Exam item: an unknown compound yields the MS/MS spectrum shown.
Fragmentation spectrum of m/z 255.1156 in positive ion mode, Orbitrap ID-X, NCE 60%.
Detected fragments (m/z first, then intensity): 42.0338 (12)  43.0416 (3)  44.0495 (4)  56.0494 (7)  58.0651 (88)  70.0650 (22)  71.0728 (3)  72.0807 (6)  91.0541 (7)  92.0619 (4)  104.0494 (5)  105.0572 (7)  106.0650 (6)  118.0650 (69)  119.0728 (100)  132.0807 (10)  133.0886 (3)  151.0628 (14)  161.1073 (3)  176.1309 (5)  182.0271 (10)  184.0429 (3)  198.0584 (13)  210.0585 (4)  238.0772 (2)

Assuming [M+H]+, subtracting the adduct gives 255.1156 - 1.0073 = 254.1083 Da for the neutral.
Considering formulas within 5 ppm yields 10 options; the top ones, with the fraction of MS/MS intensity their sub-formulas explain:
C7H19ClN6S +1.1 ppm, 35%
C9H16F2N2O4 +2.0 ppm, 35%
C12H18N2O2S -2.3 ppm, 100%
C10H12F2N6 -3.3 ppm, 95%
C20H14 -4.8 ppm, 3%
m/z 176.1309 is explained by C12H18N2O2S as C11H16N2+; no subformula of C10H12F2N6 matches it.
Taking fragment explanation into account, C12H18N2O2S ranks highest (-2.3 ppm; RDBE 5).
Fragment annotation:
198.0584 C9H12NO2S+, loss of C3H7N
119.0728 C8H9N+, loss of C4H10NO2S
118.0650 C8H8N+, loss of C4H11NO2S
70.0650 C4H8N+, loss of C8H11NO2S
58.0651 C3H8N+, loss of C9H11NO2S
All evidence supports C12H18N2O2S with the connectivity CN1CCN(c2ccc(S(C)(=O)=O)cc2)CC1.
